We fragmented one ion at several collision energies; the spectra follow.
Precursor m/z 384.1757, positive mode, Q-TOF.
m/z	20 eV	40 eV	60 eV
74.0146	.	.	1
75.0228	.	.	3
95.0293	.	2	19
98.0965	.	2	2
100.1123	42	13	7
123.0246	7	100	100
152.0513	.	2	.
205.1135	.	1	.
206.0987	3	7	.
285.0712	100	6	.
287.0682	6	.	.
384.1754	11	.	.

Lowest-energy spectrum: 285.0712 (C12H14FN2O3S+) on top. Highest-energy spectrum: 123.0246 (C7H4FO+) on top.
adduct	[M+H]+
fragments	285.0712 C12H14FN2O3S+; 123.0246 C7H4FO+; 100.1123 C6H14N+; 95.0293 C6H4F+
formula	C18H26FN3O3S
smiles	c1ccc(C(=O)N2CCC(NS(=O)(=O)N3CCCCC3C)CC2)c(F)c1
